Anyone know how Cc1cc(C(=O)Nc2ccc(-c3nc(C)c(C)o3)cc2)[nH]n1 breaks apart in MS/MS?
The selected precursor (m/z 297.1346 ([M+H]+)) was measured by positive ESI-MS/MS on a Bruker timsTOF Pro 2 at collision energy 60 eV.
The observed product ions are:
90.0344,65 / 92.0501,35 / 109.0402,88 / 118.0292,34 / 119.0610,34 / 120.0448,53 / 128.0500,12 / 145.0396,26 / 146.0241,100 / 171.0560,16 / 189.1023,15 / 215.0821,24
